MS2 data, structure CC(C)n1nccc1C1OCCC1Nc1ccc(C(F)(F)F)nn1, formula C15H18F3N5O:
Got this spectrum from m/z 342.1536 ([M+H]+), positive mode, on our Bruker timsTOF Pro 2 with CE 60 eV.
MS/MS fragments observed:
80.0501 19
81.0453 75
92.0500 39 C6H6N+
93.0491 7
95.0244 100 C4H3N2O+
107.0609 15 C6H7N2+
109.0765 39 C6H9N2+
116.0312 9
118.0531 7
119.0608 32 C7H7N2+
137.0714 9 C7H9N2O+
141.0266 7
144.0374 6
164.0435 10 C5H5F3N3+
176.0436 6 C6H5F3N3+
198.0779 42 C10H8N5+
202.0591 10 C8H7F3N3+
214.0594 19 C9H7F3N3+
238.0596 11
